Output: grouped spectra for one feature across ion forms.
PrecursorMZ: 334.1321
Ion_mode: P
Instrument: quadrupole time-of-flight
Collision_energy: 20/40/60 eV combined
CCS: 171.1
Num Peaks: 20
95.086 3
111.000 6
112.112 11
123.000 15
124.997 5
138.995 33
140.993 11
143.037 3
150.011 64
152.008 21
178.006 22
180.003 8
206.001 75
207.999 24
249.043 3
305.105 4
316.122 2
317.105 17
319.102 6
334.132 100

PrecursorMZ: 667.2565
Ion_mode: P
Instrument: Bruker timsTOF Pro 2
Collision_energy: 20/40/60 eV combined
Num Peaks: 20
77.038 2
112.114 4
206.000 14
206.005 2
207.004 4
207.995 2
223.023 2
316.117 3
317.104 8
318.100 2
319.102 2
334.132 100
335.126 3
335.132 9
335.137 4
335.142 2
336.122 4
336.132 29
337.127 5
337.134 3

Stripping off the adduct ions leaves 333.1248 from 334.1321 as [M+H]+; 333.1246 from 667.2565 as [2M+H]+.
{"formula": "C17H20ClN3O2", "fragments": "from the [M+H]+ precursor, 317.105 C17H18ClN2O2+, 206.001 C10H5ClNO2+, 178.006 C9H5ClNO+, 150.011 C8H5ClN+, 112.112 C7H14N+", "smiles": "CC(N)C1CCCN(C(=O)c2ncoc2-c2ccccc2Cl)C1", "name": "1-{1-[5-(2-chlorophenyl)-1,3-oxazole-4-carbonyl]piperidin-3-yl}ethan-1-amine"}
